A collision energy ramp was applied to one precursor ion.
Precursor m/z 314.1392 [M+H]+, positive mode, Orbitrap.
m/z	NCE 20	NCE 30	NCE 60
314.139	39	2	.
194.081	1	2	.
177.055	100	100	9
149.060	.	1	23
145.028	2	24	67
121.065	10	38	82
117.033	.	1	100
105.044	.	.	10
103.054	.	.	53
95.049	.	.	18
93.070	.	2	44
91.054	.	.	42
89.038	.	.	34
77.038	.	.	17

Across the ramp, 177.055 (C10H9O3+) is the base peak at the low end and 117.033 (C8H5O+) at the high end.
What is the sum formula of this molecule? C18H19NO4. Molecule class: Methoxyphenols. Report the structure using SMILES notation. c1(OC)cc(C=CC(=O)NCCc2ccc(O)cc2)ccc1O. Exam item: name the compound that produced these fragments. N-trans-Feruloyltyramine.
